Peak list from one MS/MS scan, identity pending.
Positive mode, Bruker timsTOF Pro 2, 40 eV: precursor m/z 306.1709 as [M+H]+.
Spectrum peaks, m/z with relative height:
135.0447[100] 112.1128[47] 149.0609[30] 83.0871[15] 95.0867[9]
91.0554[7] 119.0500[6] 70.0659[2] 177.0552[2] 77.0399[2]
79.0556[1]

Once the [M+H]+ adduct is accounted for, M = 306.1709 - 1.0073 = 305.1636 Da.
Accurate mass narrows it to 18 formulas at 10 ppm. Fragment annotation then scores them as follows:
C17H23NO4 +3.0 ppm, 84%
C15H20FN5O -5.1 ppm, 26%
C11H24N5O3P +6.4 ppm, 26%
C10H20FN7O3 +8.1 ppm, 24%
m/z 135.0447 fits C8H7O2+ from C17H23NO4 but has no sub-formula in C15H20FN5O.
The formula C17H23NO4 best accounts for the observed fragments, at +3.0 ppm and RDBE 7.
Here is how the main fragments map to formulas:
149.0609 C9H9O2+, loss of C8H15NO2
135.0447 C8H7O2+, loss of C9H17NO2
119.0500 C8H7O+, loss of C9H17NO3
112.1128 C7H14N+, loss of C10H10O4
95.0867 C7H11+, loss of C10H13NO4
91.0554 C7H7+, loss of C10H17NO4; benzyl/tropylium
83.0871 C6H11+, loss of C11H13NO4
Cleavage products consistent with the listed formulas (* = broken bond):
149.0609 *CCc1cccc2c1OCO2
135.0447 *Cc1cccc2c1OCO2
112.1128 *N1CCCC(*)(C)CC1
The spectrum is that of 3-(1,3-dioxaindan-4-yl)-1-(4-hydroxy-4-methylazepan-1-yl)propan-1-one, C17H23NO4, SMILES c1ccc2c(c1CCC(=O)N1CCCC(C)(O)CC1)OCO2.
